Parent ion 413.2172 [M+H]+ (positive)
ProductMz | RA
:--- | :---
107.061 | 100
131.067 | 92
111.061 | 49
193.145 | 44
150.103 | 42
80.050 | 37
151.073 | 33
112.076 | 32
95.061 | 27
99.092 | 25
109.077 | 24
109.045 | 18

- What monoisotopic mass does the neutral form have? 412.2086
- Possible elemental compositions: C20H27F3N4O2 (+3.2 ppm), C18H38ClN2O2PS (+4.6 ppm), C20H25FN8O (-8.8 ppm); 91 CHNOPSFCl formulas within 10 ppm
- Molecular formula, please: C20H27F3N4O2
- Which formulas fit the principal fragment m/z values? 131.067 C7H9F2+; 111.061 C7H8F+; 107.061 C6H7N2+
- Can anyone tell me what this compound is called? N-{6-[(4-acetylpiperazin-1-yl)methyl]pyridin-2-yl}-3-(trifluoromethyl)cyclohexane-1-carboxamide
- Putative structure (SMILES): C1CCC(C(F)(F)F)CC1C(=O)Nc1cccc(CN2CCN(C(C)=O)CC2)n1
- Instrument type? Bruker timsTOF Pro 2
- CE: 60 eV
- Collision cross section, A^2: 198.8
